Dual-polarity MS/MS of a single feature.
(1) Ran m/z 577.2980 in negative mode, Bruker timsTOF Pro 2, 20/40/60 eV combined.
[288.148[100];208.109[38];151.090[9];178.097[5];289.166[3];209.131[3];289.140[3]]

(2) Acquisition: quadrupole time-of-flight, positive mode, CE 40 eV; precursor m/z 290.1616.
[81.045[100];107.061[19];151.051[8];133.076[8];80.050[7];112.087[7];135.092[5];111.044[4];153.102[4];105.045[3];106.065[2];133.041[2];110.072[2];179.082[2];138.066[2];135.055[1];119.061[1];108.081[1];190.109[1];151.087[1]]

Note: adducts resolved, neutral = 289.1526 from 577.2980 as [2M-H]-, 289.1543 from 290.1616 as [M+H]+.
Write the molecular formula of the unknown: C14H19N5O2. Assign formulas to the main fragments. from the [M+H]+ precursor, 151.051 C7H7N2O2+, 133.076 C8H9N2+, 107.061 C6H7N2+, 81.045 C4H5N2+, 80.050 C5H6N+. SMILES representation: CN(Cc1cc[nH]n1)C(=O)C1CCCOC1c1cn[nH]c1.
